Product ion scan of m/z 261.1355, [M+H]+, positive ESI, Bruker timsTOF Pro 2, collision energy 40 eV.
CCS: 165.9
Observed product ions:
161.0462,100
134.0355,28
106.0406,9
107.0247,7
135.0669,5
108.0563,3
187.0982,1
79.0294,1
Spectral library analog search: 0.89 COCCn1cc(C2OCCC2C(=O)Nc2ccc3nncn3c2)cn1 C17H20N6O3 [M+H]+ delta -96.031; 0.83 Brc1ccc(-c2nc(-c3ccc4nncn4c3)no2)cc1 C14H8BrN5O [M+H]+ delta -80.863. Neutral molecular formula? C13H16N4O2. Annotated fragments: 161.0462 C7H5N4O+; 135.0669 C6H7N4+. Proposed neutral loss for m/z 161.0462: C6H12O. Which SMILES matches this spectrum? CC(O)(C(=O)Nc1ccc2nncn2c1)C1CCC1.
